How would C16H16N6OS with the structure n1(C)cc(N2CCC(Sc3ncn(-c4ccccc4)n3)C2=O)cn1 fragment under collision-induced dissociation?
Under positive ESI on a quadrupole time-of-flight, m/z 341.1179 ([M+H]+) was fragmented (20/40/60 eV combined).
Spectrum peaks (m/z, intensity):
108.0568  7% = C5H6N3+ / 110.0722  30% = C5H8N3+ / 119.0615  5% = C7H7N2+ / 136.0515  4% = C6H6N3O+ / 136.0878  4% = C7H10N3+ / 146.0723  48% = C8H8N3+ / 164.0825  22% = C8H10N3O+ / 178.0442  29% = C8H8N3S+ / 196.0546  34% = C8H10N3OS+ / 341.1176  100% = C16H17N6OS+
Ion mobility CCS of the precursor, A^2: 182.2
